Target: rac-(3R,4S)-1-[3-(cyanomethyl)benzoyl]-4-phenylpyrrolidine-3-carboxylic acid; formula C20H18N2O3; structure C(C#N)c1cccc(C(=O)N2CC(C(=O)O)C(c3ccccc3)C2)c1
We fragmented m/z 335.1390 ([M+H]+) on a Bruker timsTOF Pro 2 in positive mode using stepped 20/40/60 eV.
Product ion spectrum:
m/z:
144.046; 116.050; 335.139; 317.129; 89.039; 145.054; 174.092; 129.071
Rel. Int.:
999; 543; 329; 197; 158; 109; 67; 23
